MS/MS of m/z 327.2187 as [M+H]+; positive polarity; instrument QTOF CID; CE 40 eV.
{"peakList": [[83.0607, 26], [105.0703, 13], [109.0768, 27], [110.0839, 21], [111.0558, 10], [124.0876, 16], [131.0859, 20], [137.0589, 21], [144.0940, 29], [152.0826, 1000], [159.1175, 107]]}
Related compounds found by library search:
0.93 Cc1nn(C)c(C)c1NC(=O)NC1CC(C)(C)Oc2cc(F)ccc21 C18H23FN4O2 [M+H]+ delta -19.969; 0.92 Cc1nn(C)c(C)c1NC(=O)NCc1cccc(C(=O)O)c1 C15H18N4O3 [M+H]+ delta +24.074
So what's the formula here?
C19H26N4O
What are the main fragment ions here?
159.1175 C12H15+, 152.0826 C7H10N3O+
Candidate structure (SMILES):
Cc1ccc(C)c(C2CCCN2C(=O)Nc2c(C)nn(C)c2C)c1
